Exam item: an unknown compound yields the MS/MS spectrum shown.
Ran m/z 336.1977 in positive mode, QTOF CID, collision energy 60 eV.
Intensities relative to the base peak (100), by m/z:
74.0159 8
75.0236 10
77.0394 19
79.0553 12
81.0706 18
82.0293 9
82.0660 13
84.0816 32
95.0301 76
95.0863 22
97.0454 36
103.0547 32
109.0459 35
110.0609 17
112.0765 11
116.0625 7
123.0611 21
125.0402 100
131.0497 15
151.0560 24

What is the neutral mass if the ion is [M+H]+? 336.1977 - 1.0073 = 335.1904 Da.
At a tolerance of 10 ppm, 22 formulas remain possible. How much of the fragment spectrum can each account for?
C12H26FN7OS +0.2 ppm, 84%
C19H26FNO3 +2.2 ppm, 100%
C17H23F2N5 -5.2 ppm, 90%
C12H23F2N7O2 +6.8 ppm, 84%
C14H24F3N5O -8.6 ppm, 84%
Checked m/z 112.0765 again - fits C6H10NO+ under C19H26FNO3, nothing fits under C17H23F2N5.
Record: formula C19H26FNO3; mass accuracy +2.2 ppm; RDBE 7; chosen by fragment support.
Identify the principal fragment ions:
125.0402 C7H6FO+, loss of C12H21NO2
109.0459 C7H6F+, loss of C12H21NO3; fluorobenzyl
103.0547 C8H7+, loss of C11H20FNO3
97.0454 C6H6F+, loss of C13H21NO3
95.0301 C6H4F+, loss of C13H23NO3
Fragments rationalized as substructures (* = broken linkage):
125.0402 *C(*)Oc1ccccc1F
97.0454 *c1ccccc1F
95.0301 *c1ccccc1F
Our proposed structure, O=C(CC1CCCCC1O)N1CCC(Oc2ccccc2F)CC1, matches the formula C19H26FNO3.
